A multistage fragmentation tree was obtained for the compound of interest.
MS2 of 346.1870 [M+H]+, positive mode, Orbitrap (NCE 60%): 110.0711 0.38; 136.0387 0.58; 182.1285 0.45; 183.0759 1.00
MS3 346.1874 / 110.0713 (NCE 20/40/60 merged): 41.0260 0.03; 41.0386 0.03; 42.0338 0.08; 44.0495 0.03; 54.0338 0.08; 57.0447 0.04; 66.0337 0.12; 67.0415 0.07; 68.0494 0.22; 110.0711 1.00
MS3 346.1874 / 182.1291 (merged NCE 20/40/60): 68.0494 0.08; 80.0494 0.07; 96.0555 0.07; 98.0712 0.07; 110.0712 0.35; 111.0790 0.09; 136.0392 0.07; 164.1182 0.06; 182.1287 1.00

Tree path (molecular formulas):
C17H24N5O3+, minus C12H16N2O3 gives C5H8N3+
C17H24N5O3+, minus C8H8N2O2 gives C9H16N3O+
Question: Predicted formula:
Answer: C17H23N5O3
Question: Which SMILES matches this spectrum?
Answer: Cc1nn(C)c(=O)c(C(=O)Nc2cc(C3CCCOC3)nn2C)c1C
